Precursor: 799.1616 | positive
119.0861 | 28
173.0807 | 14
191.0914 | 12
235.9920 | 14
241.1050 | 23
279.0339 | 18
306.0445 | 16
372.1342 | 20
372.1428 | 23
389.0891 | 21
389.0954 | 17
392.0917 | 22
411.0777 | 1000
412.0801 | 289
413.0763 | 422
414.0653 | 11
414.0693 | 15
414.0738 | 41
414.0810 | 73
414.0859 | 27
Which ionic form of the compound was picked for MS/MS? [2M+Na]+
MolecularFormula: C17H17ClN6OS
Formula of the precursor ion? C34H34Cl2N12NaO2S2+
Resolved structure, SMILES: Cc1nc(-c2ccc(Cl)cc2)sc1C(=O)NC(C)c1nnnn1C1CC1
Structure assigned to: 2-(4-chlorophenyl)-N-[1-(1-cyclopropyl-1H-1,2,3,4-tetrazol-5-yl)ethyl]-4-methyl-1,3-thiazole-5-carboxamide
Instrument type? Bruker timsTOF Pro 2
Energy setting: 20/40/60 eV combined
CCS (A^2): 274.6
